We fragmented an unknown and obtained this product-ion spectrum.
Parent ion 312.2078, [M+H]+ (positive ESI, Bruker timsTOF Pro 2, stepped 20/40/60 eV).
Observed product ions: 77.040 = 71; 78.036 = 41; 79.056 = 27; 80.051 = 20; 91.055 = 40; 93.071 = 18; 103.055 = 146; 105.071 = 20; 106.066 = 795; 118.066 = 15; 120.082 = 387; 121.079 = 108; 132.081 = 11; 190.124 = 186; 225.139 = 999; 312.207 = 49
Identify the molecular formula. C19H25N3O. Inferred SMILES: c1(C(C)NCC(c2ccccc2)N2CCOCC2)ccncc1. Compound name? [2-(morpholin-4-yl)-2-phenylethyl][1-(pyridin-4-yl)ethyl]amine.
